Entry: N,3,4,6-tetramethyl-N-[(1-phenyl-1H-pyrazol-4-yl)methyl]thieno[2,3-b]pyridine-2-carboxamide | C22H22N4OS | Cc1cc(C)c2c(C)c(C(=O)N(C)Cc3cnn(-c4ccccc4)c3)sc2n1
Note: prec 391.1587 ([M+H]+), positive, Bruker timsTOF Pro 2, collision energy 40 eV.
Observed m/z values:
mz,intensity,formula
391.158,269,C22H23N4OS+
237.087,26,
235.091,415,C12H15N2OS+
233.075,203,C12H13N2OS+
206.051,85,
204.048,999,C11H10NOS+
191.077,21,
188.118,36,C11H14N3+
179.063,32,
178.068,130,C10H12NS+
178.050,33,
177.061,273,C10H11NS+
176.053,528,C10H10NS+
157.077,891,C10H9N2+
144.081,31,
130.065,58,
128.050,42,C9H6N+
Collision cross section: 195.2
